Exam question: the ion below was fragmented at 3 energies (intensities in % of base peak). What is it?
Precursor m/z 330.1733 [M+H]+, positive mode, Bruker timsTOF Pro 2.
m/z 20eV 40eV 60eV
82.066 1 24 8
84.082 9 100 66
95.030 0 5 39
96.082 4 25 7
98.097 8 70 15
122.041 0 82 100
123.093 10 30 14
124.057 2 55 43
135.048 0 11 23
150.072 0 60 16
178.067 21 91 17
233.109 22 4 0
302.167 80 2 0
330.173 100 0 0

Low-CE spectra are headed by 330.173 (C17H21FN5O+); high-CE spectra are headed by 122.041 (C7H5FN+).
Q: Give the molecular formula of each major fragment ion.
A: 178.067 C10H9FNO+; 150.072 C9H9FN+; 135.048 C8H6FN+; 124.057 C7H7FN+; 122.041 C7H5FN+; 95.030 C6H4F+; 84.082 C5H10N+; 82.066 C5H8N+
Q: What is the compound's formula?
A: C17H20FN5O
Q: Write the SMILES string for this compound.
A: O=C1C(n2cc(CN3CCCC3)nn2)CCN1c1ccccc1F
